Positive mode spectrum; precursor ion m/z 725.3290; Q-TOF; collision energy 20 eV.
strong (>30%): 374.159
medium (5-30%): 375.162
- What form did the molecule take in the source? [2M+Na]+
- Proposed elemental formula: C19H21N5O2
- Product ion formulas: 374.159 C19H21N5NaO2+
